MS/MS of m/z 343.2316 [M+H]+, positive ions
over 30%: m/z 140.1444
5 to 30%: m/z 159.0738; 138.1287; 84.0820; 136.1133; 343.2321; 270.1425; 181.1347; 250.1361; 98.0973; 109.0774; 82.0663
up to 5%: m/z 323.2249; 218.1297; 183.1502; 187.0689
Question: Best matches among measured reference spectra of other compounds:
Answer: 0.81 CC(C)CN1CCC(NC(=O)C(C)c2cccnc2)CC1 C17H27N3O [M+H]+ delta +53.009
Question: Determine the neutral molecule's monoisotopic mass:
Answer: 342.2231
Question: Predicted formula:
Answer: C17H28F2N4O
Question: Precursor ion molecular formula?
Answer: C17H29F2N4O+
Question: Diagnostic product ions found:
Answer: 84.0820 = tetrahydropyridinium (piperidine type)
Question: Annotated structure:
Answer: N(C(=O)Cc1c(C)nn(C(F)F)c1C)C1CCN(CC(C)C)CC1
Question: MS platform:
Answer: Bruker timsTOF Pro 2
Question: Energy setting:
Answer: 40 eV
Question: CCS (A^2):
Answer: 184.0
